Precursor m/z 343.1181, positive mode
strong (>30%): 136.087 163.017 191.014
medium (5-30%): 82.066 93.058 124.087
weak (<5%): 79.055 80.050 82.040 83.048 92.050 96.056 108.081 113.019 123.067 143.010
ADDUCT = [M+H]+
NEUTRAL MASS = 342.1104
FORMULA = C15H14F4N4O
FRAGMENTS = 163.017 C7H3F4+; 136.087 C7H10N3+; 124.087 C6H10N3+; 82.040 C3H4N3+
SMILES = O=C(NCc1nnc2n1CCCC2)c1ccc(C(F)(F)F)c(F)c1
INSTRUMENT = Bruker timsTOF Pro 2
COLLISION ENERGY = 60 eV
CCS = 180.8
